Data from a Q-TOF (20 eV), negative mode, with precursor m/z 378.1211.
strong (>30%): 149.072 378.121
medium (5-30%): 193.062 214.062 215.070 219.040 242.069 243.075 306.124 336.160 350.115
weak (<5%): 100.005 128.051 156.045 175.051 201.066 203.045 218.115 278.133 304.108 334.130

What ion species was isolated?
[M-H]-
What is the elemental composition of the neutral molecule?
C19H17N5O4
Formula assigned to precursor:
C19H16N5O4-
Annotate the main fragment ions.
214.062 C11H8N3O2-, 193.062 C9H9N2O3-, 149.072 C8H9N2O-
Give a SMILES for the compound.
O=C(Nc1ccc(C(=O)NCC(=O)O)cc1)c1cn(Cc2ccccc2)nn1
Name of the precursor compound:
2-{[4-(1-benzyl-1H-1,2,3-triazole-4-amido)phenyl]formamido}acetic acid
